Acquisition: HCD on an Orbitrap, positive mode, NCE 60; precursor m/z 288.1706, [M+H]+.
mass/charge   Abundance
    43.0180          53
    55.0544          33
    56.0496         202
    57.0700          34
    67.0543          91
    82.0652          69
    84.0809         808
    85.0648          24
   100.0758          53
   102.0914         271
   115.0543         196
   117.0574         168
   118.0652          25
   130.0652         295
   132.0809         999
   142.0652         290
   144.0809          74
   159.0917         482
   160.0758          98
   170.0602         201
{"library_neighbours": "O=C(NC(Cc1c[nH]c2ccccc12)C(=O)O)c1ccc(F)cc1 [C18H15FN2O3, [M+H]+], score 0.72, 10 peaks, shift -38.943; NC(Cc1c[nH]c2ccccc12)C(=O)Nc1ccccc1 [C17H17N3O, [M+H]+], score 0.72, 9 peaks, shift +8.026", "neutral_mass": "287.1634", "formula": "C16H21N3O2", "precursor_ion": "C16H22N3O2+", "fragments": "159.0917 C10H11N2+; 142.0652 C10H8N+; 132.0809 C9H10N+; 130.0652 C9H8N+; 84.0809 C5H10N+", "rdbe": "8", "groups": "amide; alcohol; primary amine; benzene ring; indole; piperidine", "smiles": "NC(Cc1c[nH]c2ccccc12)C(=O)N1CCCC(O)C1", "name": "(2R)-2-amino-1-(3-hydroxypiperidin-1-yl)-3-(1H-indol-3-yl)propan-1-one"}
